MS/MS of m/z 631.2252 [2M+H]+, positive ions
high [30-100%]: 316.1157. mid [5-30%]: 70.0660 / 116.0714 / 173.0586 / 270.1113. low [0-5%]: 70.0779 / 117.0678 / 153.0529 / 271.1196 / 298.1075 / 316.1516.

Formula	C15H16F3NO3
Fragments	316.1157 C15H17F3NO3+; 116.0714 C5H10NO2+; 70.0660 C4H8N+
Groups	carboxylic acid; amide; benzene ring; pyrrolidine; trifluoromethyl
Smiles	O=C(O)C1CCCN1C(=O)CCc1ccc(C(F)(F)F)cc1
Name	(2R)-1-{3-[4-(trifluoromethyl)phenyl]propanoyl}pyrrolidine-2-carboxylic acid
Instrument	Bruker timsTOF Pro 2
Collision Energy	stepped 20/40/60 eV
Ccs	232.1
